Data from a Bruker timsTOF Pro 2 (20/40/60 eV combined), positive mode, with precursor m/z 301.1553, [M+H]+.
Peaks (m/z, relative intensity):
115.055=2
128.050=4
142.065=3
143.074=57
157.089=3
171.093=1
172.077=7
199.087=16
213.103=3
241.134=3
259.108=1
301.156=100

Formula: C17H20N2O3
Smiles: c1(C(=O)N(CCC)CC(=O)OC)ccc2nc(C)ccc2c1
